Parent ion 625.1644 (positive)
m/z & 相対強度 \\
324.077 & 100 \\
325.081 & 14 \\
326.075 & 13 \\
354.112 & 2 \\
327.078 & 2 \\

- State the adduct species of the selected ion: [2M+Na]+
- Formula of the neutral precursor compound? C14H17ClFNO3
- Instrument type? Bruker timsTOF Pro 2
- Collision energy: 20 eV
- CCS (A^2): 230.3
